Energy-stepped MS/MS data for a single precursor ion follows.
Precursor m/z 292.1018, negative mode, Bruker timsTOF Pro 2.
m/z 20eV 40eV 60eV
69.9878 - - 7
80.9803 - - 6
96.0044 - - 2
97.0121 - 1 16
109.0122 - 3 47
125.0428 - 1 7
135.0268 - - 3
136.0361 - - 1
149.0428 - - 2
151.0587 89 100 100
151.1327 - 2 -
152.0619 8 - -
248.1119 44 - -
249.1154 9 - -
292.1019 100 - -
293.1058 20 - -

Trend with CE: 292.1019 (C15H18NO3S-) dominant early, 151.0587 (C9H11S-) dominant late.
Precursor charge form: [M-H]-. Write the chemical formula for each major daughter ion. 248.1119 C14H18NOS-; 151.0587 C9H11S-; 109.0122 C6H5S-; 97.0121 C5H5S-. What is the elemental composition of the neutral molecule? C15H19NO3S. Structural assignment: N1(C(=O)c2cc3c(s2)CCC(C)C3)CCC(C(=O)O)C1.
